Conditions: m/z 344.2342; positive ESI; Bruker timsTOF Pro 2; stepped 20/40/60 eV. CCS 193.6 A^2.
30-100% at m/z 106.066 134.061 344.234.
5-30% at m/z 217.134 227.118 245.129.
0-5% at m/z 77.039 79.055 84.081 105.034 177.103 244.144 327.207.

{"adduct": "[M+H]+", "fragments": "245.129 C14H17N2O2+, 227.118 C14H15N2O+, 217.134 C13H17N2O+, 177.103 C10H13N2O+, 134.061 C8H8NO+, 106.066 C7H8N+, 77.039 C6H5+", "diagnostic_ions": "84.081 = tetrahydropyridinium (piperidine type), 77.039 = phenyl", "formula": "C20H29N3O2", "rdbe": "8", "smiles": "NC(=O)c1ccc(CN2CCCC(C(=O)NC3CCCCC3)C2)cc1"}
